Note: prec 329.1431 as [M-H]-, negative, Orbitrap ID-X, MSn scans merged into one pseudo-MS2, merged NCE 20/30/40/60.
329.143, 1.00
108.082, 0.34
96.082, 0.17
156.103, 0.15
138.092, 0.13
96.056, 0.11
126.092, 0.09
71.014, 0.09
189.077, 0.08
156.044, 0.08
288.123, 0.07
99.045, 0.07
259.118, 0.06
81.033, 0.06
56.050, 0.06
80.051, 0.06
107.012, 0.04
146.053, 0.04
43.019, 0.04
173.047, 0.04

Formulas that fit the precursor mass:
C14H20F2N4O3 (+0.1 ppm), C19H23ClN2O (+1.5 ppm), C10H19FN10S (+1.5 ppm), C9H21ClF2N8O (+2.7 ppm), C17H19FN4O2 (+3.6 ppm); 25 CHNOPSFCl formulas within 5 ppm
Which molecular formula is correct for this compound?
C14H20F2N4O3
Main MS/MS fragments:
156.103 C8H14NO2-; 138.092 C8H12NO-; 108.082 C7H10N-; 96.082 C6H10N-; 96.056 C4H6N3-
What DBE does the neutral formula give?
6
What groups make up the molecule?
urea, morpholine, pyrazole
Suggested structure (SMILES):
Cn1ncc(NC(=O)N2CCOC(C3CCCO3)C2)c1C(F)F
